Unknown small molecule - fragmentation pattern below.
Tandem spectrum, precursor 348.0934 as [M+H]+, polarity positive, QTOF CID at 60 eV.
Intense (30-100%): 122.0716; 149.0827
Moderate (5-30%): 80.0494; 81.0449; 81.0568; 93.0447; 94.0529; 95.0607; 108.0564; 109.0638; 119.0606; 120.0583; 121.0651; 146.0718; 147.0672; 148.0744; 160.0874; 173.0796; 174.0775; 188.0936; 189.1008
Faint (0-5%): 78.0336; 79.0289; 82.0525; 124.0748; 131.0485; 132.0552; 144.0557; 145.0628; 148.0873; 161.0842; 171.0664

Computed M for [M+H]+: 348.0934 - 1.0073 = 347.0861
Taking C15H14FN5O2S from the 86 candidates at 10 ppm (+2.6 ppm error, RDBE 11).
Subformula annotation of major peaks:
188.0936 C9H10N5+, loss of C6H5FO2S
174.0775 C8H8N5+, loss of C7H7FO2S
144.0557 C8H6N3+, loss of C7H9FN2O2S
95.0607 C5H7N2+, loss of C10H8FN3O2S
93.0447 C5H5N2+, loss of C10H10FN3O2S
82.0525 C4H6N2+, loss of C11H9FN3O2S
81.0449 C4H5N2+, loss of C11H10FN3O2S
78.0336 C5H4N+, loss of C10H11FN4O2S
Structural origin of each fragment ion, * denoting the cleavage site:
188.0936 *Nc1cc(C)nn1-c1ccc(C)nn1
95.0607 *c1ccc(C)nn1
93.0447 *c1ccc(C)nn1
82.0525 *c1cc(C)nn1*
Correct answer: Cc1ccc(-n2nc(C)cc2NS(=O)(=O)c2ccc(F)cc2)nn1 with formula C15H14FN5O2S
